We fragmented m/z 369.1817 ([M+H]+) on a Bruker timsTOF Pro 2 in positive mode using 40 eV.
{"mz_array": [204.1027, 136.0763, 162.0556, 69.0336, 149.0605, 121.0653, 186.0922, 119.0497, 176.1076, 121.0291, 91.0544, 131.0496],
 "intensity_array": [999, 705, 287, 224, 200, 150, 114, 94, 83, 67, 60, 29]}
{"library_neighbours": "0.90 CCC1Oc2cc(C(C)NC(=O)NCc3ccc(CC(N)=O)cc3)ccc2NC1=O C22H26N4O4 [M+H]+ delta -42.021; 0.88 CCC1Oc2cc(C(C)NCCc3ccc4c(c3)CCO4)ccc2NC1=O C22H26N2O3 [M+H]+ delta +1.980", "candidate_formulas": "C17H31F2O2PS (-1.7 ppm), C12H26FN6O4P (+1.9 ppm), C21H24N2O4 (+2.2 ppm), C21H25ClN4 (-6.4 ppm); 67 CHNOPSFCl formulas within 10 ppm", "formula": "C21H24N2O4", "diagnostic_ions": "91.0544 = benzyl/tropylium", "smiles": "CCOc1ccccc1C(=O)NC(C)c1ccc2c(c1)OC(CC)C(=O)N2"}
